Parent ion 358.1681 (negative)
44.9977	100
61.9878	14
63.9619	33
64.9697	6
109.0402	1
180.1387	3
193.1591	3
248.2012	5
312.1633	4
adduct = [M+HCOO]-
formula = C16H27NO3S
fragments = 312.1633 C16H26NO3S-; 248.2012 C16H26NO-; 64.9697 HO2S-; 63.9619 O2S-
groups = amide, sulfone
smiles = O=C(NC1CCS(=O)(=O)CC1)C1CCC2CCCCC2C1
instrument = Orbitrap ID-X
collision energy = NCE 60
